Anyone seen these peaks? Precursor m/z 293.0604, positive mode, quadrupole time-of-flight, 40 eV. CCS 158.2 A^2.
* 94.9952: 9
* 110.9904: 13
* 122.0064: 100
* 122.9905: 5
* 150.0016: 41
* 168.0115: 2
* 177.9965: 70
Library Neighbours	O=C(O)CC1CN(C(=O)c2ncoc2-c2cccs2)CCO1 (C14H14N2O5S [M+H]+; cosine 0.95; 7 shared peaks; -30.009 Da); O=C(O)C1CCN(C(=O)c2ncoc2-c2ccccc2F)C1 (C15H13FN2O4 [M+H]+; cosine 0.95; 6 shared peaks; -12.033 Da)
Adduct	[M+H]+
Candidate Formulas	C11H6F2N6O2 (+3.7 ppm), C9H12N2O9 (-4.0 ppm), C13H12N2O4S (+4.6 ppm); 64 CHNOPSFCl formulas within 10 ppm
Formula	C13H12N2O4S
Fragments	177.9965 C8H4NO2S+; 150.0016 C7H4NOS+; 122.0064 C6H4NS+
Smiles	O=C(O)C1CCCN1C(=O)c1ncoc1-c1cccs1
